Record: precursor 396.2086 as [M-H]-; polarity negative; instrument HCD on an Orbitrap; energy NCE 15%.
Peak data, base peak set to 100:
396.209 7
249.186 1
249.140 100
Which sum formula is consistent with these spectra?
C23H28FN3O2
What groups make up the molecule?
amide; urea; benzene ring; piperidine; aryl fluoride
Enter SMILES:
CC1(C(=O)NCc2ccc(F)cc2)CCCN(C(=O)NCCc2ccccc2)C1
Proposed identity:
N3-[(4-FLUOROPHENYL)METHYL]-3-METHYL-N1-(2-PHENYLETHYL)PIPERIDINE-1,3-DICARBOXAMIDE
